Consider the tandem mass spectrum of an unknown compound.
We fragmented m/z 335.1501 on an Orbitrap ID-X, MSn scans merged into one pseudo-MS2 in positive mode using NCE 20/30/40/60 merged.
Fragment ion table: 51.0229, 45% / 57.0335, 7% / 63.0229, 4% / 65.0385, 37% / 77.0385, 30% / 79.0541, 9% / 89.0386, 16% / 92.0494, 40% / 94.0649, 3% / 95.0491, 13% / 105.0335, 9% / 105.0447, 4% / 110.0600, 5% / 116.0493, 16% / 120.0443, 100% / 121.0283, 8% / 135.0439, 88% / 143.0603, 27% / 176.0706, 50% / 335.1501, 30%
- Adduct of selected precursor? [M+H]+
- Which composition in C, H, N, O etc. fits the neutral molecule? C19H18N4O2
- Compound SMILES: CCC(=O)Nc1ccc(C(=O)NN=Cc2c[nH]c3ccccc23)cc1
